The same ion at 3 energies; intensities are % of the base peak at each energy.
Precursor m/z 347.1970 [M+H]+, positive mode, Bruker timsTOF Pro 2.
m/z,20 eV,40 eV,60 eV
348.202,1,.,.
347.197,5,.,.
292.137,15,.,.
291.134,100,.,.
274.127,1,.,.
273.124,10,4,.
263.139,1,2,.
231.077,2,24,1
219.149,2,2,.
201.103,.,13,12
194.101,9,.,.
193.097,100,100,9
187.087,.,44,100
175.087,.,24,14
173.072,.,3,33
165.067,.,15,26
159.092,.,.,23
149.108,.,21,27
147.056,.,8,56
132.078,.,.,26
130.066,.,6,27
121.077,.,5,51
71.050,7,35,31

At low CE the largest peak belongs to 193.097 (C10H13N2O2+); by high CE, 187.087 (C11H11N2O+) is largest.
- For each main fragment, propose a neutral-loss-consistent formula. 291.134 C15H19N2O4+; 231.077 C12H11N2O3+; 201.103 C12H13N2O+; 193.097 C10H13N2O2+; 187.087 C11H11N2O+; 175.087 C10H11N2O+; 173.072 C10H9N2O+; 159.092 C10H11N2+
- Based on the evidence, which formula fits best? C19H26N2O4
- Structure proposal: CC(C)(C)OC(=O)Nc1cccc2c1CCCN2C(=O)C1CCCO1
